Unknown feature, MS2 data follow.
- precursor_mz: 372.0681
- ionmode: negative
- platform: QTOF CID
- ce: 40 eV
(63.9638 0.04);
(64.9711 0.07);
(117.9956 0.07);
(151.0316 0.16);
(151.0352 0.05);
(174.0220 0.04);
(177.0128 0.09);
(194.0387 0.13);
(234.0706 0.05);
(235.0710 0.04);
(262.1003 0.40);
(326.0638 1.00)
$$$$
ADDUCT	[M+HCOO]-
NEUTRAL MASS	327.0696
PRECURSOR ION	C16H19ClNO5S-
FRAGMENTS	326.0638 C15H17ClNO3S-; 262.1003 C15H17ClNO-; 234.0706 C13H13ClNO-; 194.0387 C10H9ClNO-; 177.0128 C10H6ClO-; 151.0316 C9H8Cl-; 117.9956 C3H4NO2S-; 64.9711 HO2S-
NEUTRAL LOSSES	CH2O2 (formic acid from the adduct) to 326.0638
FORMULA	C15H18ClNO3S
RDBE	7
GROUPS	amide, sulfone, benzene ring, aryl chloride
NAME	2-(4-chlorophenyl)-N-(1,1-dioxo-1lambda6-thian-4-yl)cyclopropane-1-carboxamide
SMILES	Clc1ccc(C2CC2C(=O)NC2CCS(=O)(=O)CC2)cc1
